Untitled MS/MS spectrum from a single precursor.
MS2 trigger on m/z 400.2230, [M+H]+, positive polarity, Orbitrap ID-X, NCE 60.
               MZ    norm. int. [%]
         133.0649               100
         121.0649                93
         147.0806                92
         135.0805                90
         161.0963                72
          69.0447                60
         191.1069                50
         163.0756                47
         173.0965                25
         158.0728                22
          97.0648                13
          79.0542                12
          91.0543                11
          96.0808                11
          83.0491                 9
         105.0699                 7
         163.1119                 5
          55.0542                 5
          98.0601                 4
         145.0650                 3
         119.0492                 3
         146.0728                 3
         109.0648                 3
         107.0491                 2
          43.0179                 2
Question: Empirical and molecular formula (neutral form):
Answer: C22H29N3O4
Question: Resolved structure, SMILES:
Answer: c1cc(OC)ccc1C1(C(=O)NC2CC(Cn3ccnc3)CC2O)CCOCC1
